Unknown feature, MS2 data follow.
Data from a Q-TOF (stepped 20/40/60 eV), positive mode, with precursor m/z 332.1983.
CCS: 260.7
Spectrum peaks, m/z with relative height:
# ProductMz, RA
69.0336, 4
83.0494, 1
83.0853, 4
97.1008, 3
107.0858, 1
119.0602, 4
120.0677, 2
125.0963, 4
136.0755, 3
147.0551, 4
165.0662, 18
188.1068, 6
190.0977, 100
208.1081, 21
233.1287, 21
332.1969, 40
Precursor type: [M+H]+. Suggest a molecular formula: C18H25N3O3. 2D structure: CC(C)(C)C1CC1C(=O)N1CCN(c2ccc(C(=O)O)cn2)CC1.
